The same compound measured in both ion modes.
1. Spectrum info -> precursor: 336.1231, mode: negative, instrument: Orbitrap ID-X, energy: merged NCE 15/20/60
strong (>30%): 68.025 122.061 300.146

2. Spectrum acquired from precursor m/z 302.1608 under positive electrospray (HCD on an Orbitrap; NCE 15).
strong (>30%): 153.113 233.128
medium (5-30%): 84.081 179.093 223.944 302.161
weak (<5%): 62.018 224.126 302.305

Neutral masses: 301.1537 from 336.1231 as [M+Cl]-, 301.1535 from 302.1608 as [M+H]+.
Question: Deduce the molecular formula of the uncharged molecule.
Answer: C15H19N5O2
Question: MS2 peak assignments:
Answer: from the [M+Cl]- precursor, 300.146 C15H18N5O2-; 122.061 C7H8NO-; 68.025 C2H2N3-
Question: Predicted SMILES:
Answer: COc1cccc(NC(=O)N2CCCC2Cn2cncn2)c1
